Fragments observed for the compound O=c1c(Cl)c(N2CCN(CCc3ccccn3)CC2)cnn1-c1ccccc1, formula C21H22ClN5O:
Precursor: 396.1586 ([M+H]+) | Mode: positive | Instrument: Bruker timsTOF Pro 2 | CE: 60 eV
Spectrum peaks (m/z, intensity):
70.066 393 C4H8N+
77.039 999 C6H5+
98.085 212 C5H10N2+
105.046 460
145.040 248
155.014 173
232.027 354 C11H7ClN3O+
253.108 240 C14H13N4O+
260.058 370 C13H11ClN3O+
268.132 639
288.077 355 C14H13ClN4O+
CCS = 201.9
